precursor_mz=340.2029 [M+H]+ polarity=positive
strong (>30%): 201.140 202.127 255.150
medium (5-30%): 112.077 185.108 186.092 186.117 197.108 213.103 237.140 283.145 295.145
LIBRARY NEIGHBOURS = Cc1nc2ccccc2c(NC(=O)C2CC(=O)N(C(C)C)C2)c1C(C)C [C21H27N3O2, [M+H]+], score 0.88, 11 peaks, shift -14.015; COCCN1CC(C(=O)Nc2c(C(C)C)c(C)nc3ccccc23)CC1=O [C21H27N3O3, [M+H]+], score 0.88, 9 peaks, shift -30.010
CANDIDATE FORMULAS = C10H26FN9OS (-2.6 ppm), C20H25N3O2 (+2.8 ppm), C14H30ClN3O4 (+9.3 ppm); 29 CHNOPSFCl formulas within 10 ppm
FORMULA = C20H25N3O2
SMILES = CC(C)c1c(C)nc2ccccc2c1NC(=O)C1CC(=O)N(CC)C1
INSTRUMENT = Bruker timsTOF Pro 2
COLLISION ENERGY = 40 eV
CCS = 182.4
